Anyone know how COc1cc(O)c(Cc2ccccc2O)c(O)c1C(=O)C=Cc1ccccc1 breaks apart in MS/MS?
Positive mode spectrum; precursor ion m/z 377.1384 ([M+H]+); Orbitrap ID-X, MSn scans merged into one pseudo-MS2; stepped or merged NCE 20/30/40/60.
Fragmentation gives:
52.0308 7,
65.0386 6,
92.9971 9,
95.0491 5,
107.0490 6,
108.0206 7,
113.0233 6,
167.0340 21,
179.0341 100,
271.0967 13,
283.0967 32,
377.1384 7
